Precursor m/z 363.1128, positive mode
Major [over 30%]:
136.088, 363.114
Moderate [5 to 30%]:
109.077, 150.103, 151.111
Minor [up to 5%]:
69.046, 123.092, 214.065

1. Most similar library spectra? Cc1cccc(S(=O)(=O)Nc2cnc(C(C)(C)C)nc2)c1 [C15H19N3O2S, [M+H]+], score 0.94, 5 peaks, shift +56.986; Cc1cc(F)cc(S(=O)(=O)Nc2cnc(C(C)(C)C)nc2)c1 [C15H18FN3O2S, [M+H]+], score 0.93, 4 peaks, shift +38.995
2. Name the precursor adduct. [M+H]+
3. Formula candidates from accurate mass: C24H14N2O2 (0.0 ppm), C13H25ClFO6P (-1.7 ppm), C16H18N4O4S (+1.8 ppm), C12H11F5N8 (+7.8 ppm), C13H20Cl2N6O2 (+8.4 ppm); 113 CHNOPSFCl formulas within 10 ppm
4. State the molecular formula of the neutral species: C16H18N4O4S
5. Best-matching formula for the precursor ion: C16H19N4O4S+
6. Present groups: sulfonamide, benzene ring, pyrimidine
7. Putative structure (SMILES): Cn1c(=O)oc2cc(S(=O)(=O)Nc3cnc(C(C)(C)C)nc3)ccc21
8. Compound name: N-(2-tert-butylpyrimidin-5-yl)-3-methyl-2-oxo-2,3-dihydro-1,3-benzoxazole-6-sulfonamide
9. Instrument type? Bruker timsTOF Pro 2
10. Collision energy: 20/40/60 eV combined
11. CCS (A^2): 191.8
